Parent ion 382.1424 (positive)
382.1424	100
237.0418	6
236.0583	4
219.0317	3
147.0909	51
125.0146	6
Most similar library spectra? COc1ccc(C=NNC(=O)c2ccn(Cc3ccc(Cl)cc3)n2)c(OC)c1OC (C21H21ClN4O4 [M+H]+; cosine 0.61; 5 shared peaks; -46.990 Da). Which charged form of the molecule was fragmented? [M+H]+. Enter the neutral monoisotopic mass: 381.1356. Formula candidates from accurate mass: C20H20ClN5O (-1.3 ppm), C18H24FN3OS2 (+1.7 ppm), C23H18F3NO (+2.8 ppm); 57 CHNOPSFCl formulas within 5 ppm. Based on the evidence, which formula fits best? C20H20ClN5O. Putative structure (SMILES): CN(C)c1ccc(C=NNC(=O)c2ccn(Cc3ccc(Cl)cc3)n2)cc1. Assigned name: 1-(4-chlorobenzyl)-N'-[4-(dimethylamino)benzylidene]-1H-pyrazole-3-carbohydrazide. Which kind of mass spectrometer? Orbitrap ID-X. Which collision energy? 20% (normalized).
